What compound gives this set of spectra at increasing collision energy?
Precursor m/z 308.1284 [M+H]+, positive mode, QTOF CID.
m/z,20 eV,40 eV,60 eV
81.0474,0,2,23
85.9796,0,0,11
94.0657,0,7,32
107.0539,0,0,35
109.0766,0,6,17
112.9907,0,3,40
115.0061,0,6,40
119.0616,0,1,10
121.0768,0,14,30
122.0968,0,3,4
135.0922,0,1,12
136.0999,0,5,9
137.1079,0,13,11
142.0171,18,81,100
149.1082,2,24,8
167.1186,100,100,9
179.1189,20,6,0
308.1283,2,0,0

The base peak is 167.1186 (C9H15N2O+) when the collision energy is low and 142.0171 (C5H5ClN3+) when it is high.
1. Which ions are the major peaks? 179.1189 C10H15N2O+; 167.1186 C9H15N2O+; 149.1082 C9H13N2+; 142.0171 C5H5ClN3+; 137.1079 C8H13N2+; 135.0922 C8H11N2+; 121.0768 C7H9N2+; 115.0061 C4H4ClN2+
2. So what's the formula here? C14H18ClN5O
3. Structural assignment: CCn1cc(C2OCCC2CNc2ncc(Cl)cn2)cn1
4. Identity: rac-5-chloro-N-{[(2R,3S)-2-(1-ethyl-1H-pyrazol-4-yl)oxolan-3-yl]methyl}pyrimidin-2-amine
